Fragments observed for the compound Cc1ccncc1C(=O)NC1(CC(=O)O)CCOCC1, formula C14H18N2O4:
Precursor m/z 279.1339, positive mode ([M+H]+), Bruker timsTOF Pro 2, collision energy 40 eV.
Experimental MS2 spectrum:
strong (>30%): 92.0499 [C6H6N+] 120.0448 [C7H6NO+]
medium (5-30%): 137.0713 [C7H9N2O+]
weak (<5%): 100.0761 [C5H10NO+]
CCS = 166.2
